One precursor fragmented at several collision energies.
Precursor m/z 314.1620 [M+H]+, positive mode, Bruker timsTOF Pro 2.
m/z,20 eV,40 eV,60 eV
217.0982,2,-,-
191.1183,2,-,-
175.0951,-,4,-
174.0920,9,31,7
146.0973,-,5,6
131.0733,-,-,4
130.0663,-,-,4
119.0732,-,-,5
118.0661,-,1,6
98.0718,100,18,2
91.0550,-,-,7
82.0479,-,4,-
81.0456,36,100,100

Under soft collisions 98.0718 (C4H8N3+) leads; under hard collisions 81.0456 (C4H5N2+) leads.
For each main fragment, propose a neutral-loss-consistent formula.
174.0920 C11H12NO+; 98.0718 C4H8N3+; 81.0456 C4H5N2+
Determine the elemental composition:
C16H19N5O2
Best-matching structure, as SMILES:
N(Cc1cc[nH]n1)C(=O)NCc1cccc(N2CCCC2=O)c1
